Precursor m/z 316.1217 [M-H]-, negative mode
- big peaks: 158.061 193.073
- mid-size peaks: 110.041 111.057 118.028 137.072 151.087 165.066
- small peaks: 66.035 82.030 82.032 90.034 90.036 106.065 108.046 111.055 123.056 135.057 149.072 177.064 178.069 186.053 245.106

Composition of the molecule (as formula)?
C15H16FN5O2
MS2 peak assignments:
193.073 C8H9N4O2-; 158.061 C10H8NO-; 118.028 C7H4NO-; 110.041 C6H5FN-
Enter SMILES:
n1(C)nnc(NC(=O)C2CC(=O)N(c3ccccc3F)C2)c1C
Instrument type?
Bruker timsTOF Pro 2
Which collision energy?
20/40/60 eV combined
CCS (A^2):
179.7
